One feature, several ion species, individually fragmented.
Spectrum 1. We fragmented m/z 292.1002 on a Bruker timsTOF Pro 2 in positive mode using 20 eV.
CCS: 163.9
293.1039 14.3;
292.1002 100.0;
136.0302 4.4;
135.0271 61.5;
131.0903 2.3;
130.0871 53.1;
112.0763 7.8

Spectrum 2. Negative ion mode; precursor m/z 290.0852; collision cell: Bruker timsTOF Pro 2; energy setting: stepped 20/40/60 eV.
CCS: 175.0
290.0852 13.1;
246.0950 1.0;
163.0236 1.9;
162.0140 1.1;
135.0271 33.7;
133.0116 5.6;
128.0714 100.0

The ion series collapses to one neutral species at 291.0929 from 292.1002 as [M+H]+, 291.0925 from 290.0852 as [M-H]-.
formula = C15H17NO3S
fragments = from the [M+H]+ precursor, 135.0271 C8H7S+, 130.0871 C6H12NO2+, 112.0763 C6H10NO+
smiles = O=C(O)C1CCN(C(=O)C2CSc3ccccc32)CC1
